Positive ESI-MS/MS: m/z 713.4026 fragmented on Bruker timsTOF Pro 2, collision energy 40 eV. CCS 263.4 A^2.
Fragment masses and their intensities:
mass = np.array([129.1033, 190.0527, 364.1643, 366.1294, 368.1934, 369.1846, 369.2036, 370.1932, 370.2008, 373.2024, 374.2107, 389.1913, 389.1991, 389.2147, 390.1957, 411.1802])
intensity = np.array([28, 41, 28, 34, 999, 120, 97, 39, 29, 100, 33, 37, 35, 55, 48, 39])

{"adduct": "[2M+Na]+", "neutral_mass": "345.2052", "formula": "C19H27N3O3", "name": "rac-(3aR,6aR)-N2-[(2-ethoxy-4-methylphenyl)methyl]-octahydrocyclopenta[c]pyrrole-2,3a-dicarboxamide", "smiles": "CCOc1cc(C)ccc1CNC(=O)N1CC2CCCC2(C(N)=O)C1"}
